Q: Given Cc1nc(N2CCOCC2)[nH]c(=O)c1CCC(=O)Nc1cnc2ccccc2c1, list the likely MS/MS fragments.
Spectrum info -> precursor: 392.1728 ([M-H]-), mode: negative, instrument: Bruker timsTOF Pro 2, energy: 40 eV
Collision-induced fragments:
{m/z 143.0619 intensiteit 1.00, m/z 248.1042 intensiteit 0.23, m/z 206.0942 intensiteit 0.06, m/z 233.0801 intensiteit 0.05, m/z 230.0936 intensiteit 0.04, m/z 179.0466 intensiteit 0.03, m/z 116.0504 intensiteit 0.02}
